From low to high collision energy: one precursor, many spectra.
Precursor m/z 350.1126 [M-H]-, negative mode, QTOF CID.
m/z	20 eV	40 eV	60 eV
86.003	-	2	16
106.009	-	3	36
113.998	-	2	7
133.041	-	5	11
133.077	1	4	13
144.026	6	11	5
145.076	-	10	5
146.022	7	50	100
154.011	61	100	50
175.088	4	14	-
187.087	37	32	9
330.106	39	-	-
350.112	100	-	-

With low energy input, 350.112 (C17H15F3N3O2-) is the prominent product ion; with high energy input, 146.022 (C6H3F3N-) is.
FRAGMENTS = 330.106 C17H14F2N3O2-, 187.087 C11H11N2O-, 175.088 C10H11N2O-, 154.011 C7H2F2NO-, 146.022 C6H3F3N-, 145.076 C9H9N2-, 133.077 C8H9N2-, 133.041 C7H5N2O-
FORMULA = C17H16F3N3O2
SMILES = C(C)(=O)Nc1cccc(NC(C)C(=O)Nc2ccc(F)c(F)c2F)c1
NAME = 2-[(3-acetamidophenyl)amino]-N-(2,3,4-trifluorophenyl)propanamide
